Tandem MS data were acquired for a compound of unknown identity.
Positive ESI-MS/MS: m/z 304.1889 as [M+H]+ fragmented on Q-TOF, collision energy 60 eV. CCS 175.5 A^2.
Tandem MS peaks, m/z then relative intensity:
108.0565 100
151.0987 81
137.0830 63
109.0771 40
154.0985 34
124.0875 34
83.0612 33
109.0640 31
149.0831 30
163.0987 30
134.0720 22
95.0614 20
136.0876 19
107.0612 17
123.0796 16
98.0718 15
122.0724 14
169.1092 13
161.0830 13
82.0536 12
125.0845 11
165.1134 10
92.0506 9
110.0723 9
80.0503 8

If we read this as [M+H]+, the neutral should be 304.1889 - 1.0073 = 303.1816 Da.
Entry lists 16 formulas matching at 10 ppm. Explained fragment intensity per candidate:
C11H22FN7O2 -0.9 ppm, 86%
C12H26N5O2P -2.6 ppm, 86%
C14H21N7O +2.9 ppm, 100%
C13H25N3O5 +7.3 ppm, 72%
C11H25N7OS -8.3 ppm, 86%
Result: C14H21N7O explains the most MS/MS signal at +2.9 ppm, RDBE 8.
The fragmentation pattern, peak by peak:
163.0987 C8H11N4+, loss of C6H11N3O
154.0985 C7H12N3O+, loss of C7H10N4
151.0987 C7H11N4+, loss of C7H11N3O
149.0831 C7H9N4+, loss of C7H13N3O
137.0830 C6H9N4+, loss of C8H13N3O
134.0720 C7H8N3+, loss of C7H14N4O
124.0875 C6H10N3+, loss of C8H12N4O
109.0771 C6H9N2+, loss of C8H13N5O
108.0565 C5H6N3+, loss of C9H16N4O
Our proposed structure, Cc1cc(N2CCOC(Cn3nc(C)nc3C)C2)nc(N)n1, matches the formula C14H21N7O.
